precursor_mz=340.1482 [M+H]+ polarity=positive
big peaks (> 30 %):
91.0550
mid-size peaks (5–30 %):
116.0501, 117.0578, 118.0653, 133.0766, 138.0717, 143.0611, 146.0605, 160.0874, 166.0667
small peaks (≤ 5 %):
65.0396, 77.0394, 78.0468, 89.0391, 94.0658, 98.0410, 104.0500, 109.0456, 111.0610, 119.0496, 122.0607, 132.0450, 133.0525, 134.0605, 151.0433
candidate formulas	C14H24F2NO4P (-0.5 ppm), C18H26ClNOS (-4.2 ppm), C16H19F2N3O3 (+4.4 ppm), C13H23F2N3O3S (-5.6 ppm), C19H18FN3O2 (+7.7 ppm); 49 CHNOPSFCl formulas within 10 ppm
formula	C16H19F2N3O3
precursor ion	C16H20F2N3O3+
smiles	Cc1cccc(OC(F)F)c1NCc1noc(C2CCOCC2)n1
name	2-(difluoromethoxy)-6-methyl-N-{[5-(oxan-4-yl)-1,2,4-oxadiazol-3-yl]methyl}aniline
instrument	Bruker timsTOF Pro 2
collision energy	60 eV
ccs	181.5
